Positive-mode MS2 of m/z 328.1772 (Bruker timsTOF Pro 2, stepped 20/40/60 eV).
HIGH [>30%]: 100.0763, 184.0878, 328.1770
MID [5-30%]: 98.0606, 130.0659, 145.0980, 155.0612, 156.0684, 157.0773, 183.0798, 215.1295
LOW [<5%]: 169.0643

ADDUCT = [M+H]+
FORMULA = C17H21N5O2
SMILES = O=C(CN1CCOCC1)N1CCc2nc[nH]c2C1c1cccnc1
